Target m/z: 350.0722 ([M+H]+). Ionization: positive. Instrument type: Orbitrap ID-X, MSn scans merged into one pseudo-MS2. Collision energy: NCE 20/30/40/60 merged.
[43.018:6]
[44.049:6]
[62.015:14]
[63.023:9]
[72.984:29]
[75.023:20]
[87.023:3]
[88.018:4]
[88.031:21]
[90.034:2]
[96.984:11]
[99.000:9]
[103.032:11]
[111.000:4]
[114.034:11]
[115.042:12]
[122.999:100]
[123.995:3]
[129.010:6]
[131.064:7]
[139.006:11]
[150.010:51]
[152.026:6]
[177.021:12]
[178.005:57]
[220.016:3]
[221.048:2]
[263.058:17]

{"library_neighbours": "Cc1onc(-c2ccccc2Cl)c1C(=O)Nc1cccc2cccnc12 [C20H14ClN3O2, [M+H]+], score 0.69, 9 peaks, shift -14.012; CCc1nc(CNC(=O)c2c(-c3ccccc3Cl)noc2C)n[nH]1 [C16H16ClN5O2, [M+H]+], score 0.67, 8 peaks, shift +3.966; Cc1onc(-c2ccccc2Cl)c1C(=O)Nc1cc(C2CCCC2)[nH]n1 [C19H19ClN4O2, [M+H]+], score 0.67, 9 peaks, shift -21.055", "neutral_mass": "349.0652", "candidate_formulas": "C15H18Cl2FNO3 (+0.4 ppm), C16H16ClN3O2S (-0.7 ppm), C9H7F4N9O2 (-2.7 ppm), C12H14F2N3O5P (+2.9 ppm); 51 CHNOPSFCl formulas within 5 ppm", "formula": "C16H16ClN3O2S", "rdbe": "10", "smiles": "Cc1onc(-c2ccccc2Cl)c1C(=O)N1CCN=C1SCC"}
